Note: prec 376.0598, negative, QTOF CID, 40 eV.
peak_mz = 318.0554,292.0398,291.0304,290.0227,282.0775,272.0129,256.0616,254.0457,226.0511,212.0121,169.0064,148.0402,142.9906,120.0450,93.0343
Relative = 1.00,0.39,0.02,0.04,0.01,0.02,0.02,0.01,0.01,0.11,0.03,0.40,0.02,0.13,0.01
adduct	[M-H]-
neutral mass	377.0666
formula	C18H16ClNO6
smiles	O=C(O)COc1cccc(CNC(=O)c2cc(Cl)c3c(c2)OCCO3)c1
